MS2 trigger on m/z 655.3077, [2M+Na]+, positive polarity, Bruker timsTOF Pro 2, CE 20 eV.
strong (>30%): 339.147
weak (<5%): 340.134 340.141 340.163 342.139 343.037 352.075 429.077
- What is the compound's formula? C18H21FN2O2
